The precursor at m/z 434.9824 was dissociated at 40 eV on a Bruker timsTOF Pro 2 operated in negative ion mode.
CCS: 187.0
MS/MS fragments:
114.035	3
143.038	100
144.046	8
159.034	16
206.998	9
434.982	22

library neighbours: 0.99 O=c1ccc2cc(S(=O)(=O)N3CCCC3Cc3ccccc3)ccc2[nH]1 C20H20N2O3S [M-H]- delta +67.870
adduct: [M-H]-
formula: C18H14BrFN2O3S
fragments: 206.998 C9H5NO3S-, 144.046 C9H6NO-, 143.038 C9H5NO-, 114.035 C8H4N-
rdbe: 12
groups: sulfonamide; benzene ring; pyridine; aryl fluoride; aryl bromide
smiles: O=c1ccc2cc(S(=O)(=O)N3CCc4c(Br)ccc(F)c4C3)ccc2[nH]1
